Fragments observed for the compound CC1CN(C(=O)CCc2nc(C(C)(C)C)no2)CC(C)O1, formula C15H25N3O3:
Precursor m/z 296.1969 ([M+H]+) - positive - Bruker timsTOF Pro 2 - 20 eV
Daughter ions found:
above 30% of base peak: [198.1133, 296.1974 [C15H26N3O3+]]
5-30%: [181.0979 [C9H13N2O2+]]
below 5%: [116.1072 [C6H14NO+], 278.1872 [C15H24N3O2+]]
Ion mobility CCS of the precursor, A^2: 175.5
